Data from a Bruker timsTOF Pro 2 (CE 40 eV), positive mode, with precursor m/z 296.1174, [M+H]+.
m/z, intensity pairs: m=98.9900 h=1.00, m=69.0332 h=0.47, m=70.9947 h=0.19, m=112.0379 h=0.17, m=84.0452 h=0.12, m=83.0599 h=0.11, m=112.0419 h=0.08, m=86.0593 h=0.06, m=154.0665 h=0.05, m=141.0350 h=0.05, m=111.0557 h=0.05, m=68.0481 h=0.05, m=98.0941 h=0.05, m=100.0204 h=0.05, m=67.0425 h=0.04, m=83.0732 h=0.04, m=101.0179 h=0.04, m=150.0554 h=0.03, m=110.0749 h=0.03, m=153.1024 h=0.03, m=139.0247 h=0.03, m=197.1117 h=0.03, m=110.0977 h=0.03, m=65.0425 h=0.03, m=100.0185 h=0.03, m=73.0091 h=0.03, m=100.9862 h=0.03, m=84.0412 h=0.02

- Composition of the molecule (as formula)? C12H17N5O2S
- SMILES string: Cc1nnsc1C(=O)NCCCc1nc(C(C)C)no1
